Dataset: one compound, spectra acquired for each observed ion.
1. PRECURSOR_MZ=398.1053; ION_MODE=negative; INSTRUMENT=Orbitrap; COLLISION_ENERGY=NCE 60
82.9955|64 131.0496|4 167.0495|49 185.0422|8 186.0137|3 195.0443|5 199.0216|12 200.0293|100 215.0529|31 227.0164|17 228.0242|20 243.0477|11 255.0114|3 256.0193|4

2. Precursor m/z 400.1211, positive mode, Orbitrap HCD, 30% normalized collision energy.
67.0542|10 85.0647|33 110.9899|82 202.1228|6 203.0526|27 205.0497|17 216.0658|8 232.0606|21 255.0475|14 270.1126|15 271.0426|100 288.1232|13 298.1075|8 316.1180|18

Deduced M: 399.1126 from 398.1053 as [M-H]-, 399.1138 from 400.1211 as [M+H]+.
{"formula": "C21H21NO5S", "fragments": "from the [M-H]- precursor, 243.0477 C14H11O2S-; 228.0242 C13H8O2S-; 227.0164 C13H7O2S-; 215.0529 C13H11OS-; 82.9955 C4H3S-", "smiles": "COc1cccc(C2C(C(=O)c3cccs3)=C(O)C(=O)N2CC2CCCO2)c1"}
